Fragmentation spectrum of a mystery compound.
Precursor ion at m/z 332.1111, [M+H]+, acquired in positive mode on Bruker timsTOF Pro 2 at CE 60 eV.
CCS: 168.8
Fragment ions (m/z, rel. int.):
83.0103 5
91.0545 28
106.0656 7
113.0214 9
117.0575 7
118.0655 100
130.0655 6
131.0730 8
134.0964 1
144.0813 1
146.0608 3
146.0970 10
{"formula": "C15H16F3NO4", "groups": "ester; amide; benzene ring; trifluoromethyl", "smiles": "O=C(COCC(F)(F)F)OCC(=O)N1CCCc2ccccc21", "name": "2-oxo-2-(1,2,3,4-tetrahydroquinolin-1-yl)ethyl 2-(2,2,2-trifluoroethoxy)acetate"}
